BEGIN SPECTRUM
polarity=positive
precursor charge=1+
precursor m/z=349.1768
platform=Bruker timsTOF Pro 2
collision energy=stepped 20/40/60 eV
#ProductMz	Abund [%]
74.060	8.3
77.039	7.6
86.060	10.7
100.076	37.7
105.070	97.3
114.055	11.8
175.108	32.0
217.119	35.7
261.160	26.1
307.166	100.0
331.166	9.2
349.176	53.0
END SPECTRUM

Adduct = [M+H]+
Candidate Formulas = C11H21F5N6O (-0.5 ppm), C18H24N2O5 (+2.9 ppm), C11H27ClF2N6S (+6.0 ppm), C18H27ClF2O2 (+7.9 ppm), C15H26ClFN4O2 (-9.5 ppm); 51 CHNOPSFCl formulas within 10 ppm
Formula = C18H24N2O5
Fragments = 307.166 C16H23N2O4+; 105.070 C8H9+; 100.076 C5H10NO+
Smiles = CC(=O)N(CC(=O)O)CC1CN(C(=O)Cc2ccccc2C)CCO1
Name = 2-[N-({4-[2-(2-methylphenyl)acetyl]morpholin-2-yl}methyl)acetamido]acetic acid
